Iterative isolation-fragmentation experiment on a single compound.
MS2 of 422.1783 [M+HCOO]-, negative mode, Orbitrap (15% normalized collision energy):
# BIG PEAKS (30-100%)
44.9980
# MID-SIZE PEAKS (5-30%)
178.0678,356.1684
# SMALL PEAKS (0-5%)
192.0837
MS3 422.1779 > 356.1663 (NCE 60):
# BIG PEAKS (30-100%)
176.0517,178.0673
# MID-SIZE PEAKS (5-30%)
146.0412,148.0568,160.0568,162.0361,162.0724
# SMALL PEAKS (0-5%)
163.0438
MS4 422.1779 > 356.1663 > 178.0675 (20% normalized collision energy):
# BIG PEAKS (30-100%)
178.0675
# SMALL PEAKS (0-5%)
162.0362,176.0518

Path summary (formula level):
C22H26F2NO5- -(CH3FO2)-> C21H23FNO3- -(C11H14O2)-> C10H9FNO-
Determine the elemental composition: C21H25F2NO3. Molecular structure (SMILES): c1(OC(C)C)ccc(C(O)CNC(=O)CC(C)c2ccc(F)cc2F)cc1.
